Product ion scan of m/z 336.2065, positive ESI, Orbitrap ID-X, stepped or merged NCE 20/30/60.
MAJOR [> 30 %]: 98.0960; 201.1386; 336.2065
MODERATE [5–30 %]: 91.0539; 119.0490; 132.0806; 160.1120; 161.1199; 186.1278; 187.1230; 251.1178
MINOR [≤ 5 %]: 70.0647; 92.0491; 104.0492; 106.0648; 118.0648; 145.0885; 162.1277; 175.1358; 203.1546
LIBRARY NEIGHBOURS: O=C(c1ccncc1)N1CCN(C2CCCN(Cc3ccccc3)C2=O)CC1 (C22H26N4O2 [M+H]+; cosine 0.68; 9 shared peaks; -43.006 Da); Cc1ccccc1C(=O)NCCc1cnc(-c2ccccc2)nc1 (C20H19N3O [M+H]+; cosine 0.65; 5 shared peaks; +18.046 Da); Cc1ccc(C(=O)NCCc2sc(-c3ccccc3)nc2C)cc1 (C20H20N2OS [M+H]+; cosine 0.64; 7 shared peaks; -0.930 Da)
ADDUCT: [M+H]+
FORMULA: C21H25N3O
FRAGMENTS: 251.1178 C16H15N2O+; 201.1386 C13H17N2+; 187.1230 C12H15N2+; 161.1199 C11H15N+; 160.1120 C11H14N+; 132.0806 C9H10N+; 119.0490 C8H7O+; 91.0539 C7H7+
NEUTRAL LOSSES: C5H11N (piperidine) to 251.1178
SMILES: CC(=NNC(=O)c1ccccc1C)c1ccc(N2CCCCC2)cc1
NAME: 2-methyl-N'-{1-[4-(1-piperidinyl)phenyl]ethylidene}benzohydrazide
